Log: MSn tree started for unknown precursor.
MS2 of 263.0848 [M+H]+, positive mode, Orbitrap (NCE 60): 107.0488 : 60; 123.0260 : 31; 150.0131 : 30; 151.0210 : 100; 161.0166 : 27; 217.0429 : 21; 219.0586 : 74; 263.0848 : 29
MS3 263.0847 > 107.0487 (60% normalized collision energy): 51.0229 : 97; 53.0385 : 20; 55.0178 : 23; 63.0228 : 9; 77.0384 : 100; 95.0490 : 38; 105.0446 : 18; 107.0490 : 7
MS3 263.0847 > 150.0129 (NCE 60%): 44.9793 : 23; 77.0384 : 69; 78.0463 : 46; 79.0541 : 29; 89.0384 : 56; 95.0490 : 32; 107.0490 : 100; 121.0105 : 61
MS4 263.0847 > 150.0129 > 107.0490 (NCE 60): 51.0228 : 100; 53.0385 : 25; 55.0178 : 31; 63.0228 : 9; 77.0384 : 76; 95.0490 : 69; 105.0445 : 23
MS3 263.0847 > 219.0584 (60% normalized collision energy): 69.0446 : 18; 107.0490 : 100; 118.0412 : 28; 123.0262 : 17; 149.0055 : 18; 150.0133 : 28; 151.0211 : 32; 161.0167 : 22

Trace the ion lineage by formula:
C13H15N2O2S+ -(C2H4O)-> C11H11N2OS+
Question: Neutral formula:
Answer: C13H14N2O2S
Question: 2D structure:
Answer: Oc1ccc(-c2csc(N3CCOCC3)n2)cc1
